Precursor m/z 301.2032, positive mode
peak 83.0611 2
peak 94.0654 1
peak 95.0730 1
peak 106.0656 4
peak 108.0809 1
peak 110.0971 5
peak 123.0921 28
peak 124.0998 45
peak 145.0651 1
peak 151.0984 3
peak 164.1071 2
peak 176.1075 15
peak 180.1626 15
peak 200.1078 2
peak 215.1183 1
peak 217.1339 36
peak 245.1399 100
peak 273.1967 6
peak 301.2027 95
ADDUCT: [M+H]+
FORMULA: C17H24N4O
FRAGMENTS: 245.1399 C13H17N4O+, 176.1075 C11H14NO+, 123.0921 C7H11N2+, 106.0656 C7H8N+
GROUPS: tertiary amine; benzene ring; pyrrolidine
SMILES: CC(C)(C)n1cc(CN2CCC(Oc3ccccc3)C2)nn1
INSTRUMENT: Bruker timsTOF Pro 2
COLLISION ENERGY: 20 eV
CCS: 179.9
